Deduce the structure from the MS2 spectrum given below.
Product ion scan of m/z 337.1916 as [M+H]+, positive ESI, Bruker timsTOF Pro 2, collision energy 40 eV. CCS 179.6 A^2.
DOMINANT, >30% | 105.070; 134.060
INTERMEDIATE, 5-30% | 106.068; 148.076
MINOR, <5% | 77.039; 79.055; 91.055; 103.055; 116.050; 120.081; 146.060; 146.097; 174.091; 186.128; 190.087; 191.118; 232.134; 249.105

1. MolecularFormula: C21H24N2O2
2. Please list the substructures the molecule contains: amide; benzene ring
3. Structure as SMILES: N(Cc1cccc(C(N)=O)c1)(C(=O)CC(C)c1ccccc1)C1CC1
